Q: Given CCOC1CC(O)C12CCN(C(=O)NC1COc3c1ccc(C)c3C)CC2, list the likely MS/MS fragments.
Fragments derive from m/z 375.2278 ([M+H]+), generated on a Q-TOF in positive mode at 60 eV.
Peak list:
119.0863 100 C9H11+
91.0550 26 C7H7+
147.0813 24 C10H11O+
97.0654 19 C6H9O+
93.0705 13 C7H9+
77.0389 12 C6H5+
79.0544 12 C6H7+
96.0813 10 C6H10N+
CCS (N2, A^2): 195.3
